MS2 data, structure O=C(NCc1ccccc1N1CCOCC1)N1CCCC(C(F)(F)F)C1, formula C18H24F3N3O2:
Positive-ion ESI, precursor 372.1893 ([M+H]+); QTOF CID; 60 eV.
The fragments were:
```
91.055  36
97.046  28
117.055  61 [C8H7N+]
118.066  100
120.082  62
130.066  21
131.074  39
132.082  32
146.098  81
148.113  84
176.108  91
180.064  25 [C7H9F3NO+]
```
